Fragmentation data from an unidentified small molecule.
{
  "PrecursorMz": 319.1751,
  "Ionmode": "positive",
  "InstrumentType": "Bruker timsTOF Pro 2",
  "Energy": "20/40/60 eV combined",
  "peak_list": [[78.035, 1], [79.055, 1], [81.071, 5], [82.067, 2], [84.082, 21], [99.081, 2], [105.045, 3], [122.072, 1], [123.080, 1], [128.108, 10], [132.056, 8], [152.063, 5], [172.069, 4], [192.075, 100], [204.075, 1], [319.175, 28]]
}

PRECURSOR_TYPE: [M+H]+. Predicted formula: C14H21F3N4O. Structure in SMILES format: c1(CNC2CCCOCC2)nnc2n1CCCC2C(F)(F)F. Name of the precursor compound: N-{[8-(trifluoromethyl)-5H,6H,7H,8H-[1,2,4]triazolo[4,3-a]pyridin-3-yl]methyl}oxepan-4-amine.
